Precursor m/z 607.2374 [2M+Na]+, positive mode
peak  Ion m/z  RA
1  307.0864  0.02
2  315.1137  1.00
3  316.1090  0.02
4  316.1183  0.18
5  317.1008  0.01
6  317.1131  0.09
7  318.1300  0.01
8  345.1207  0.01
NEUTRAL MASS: 292.1245
FORMULA: C15H20N2O2S
FRAGMENTS: 315.1137 C15H20N2NaO2S+
INSTRUMENT: Bruker timsTOF Pro 2
COLLISION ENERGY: 20/40/60 eV combined
CCS: 236.4
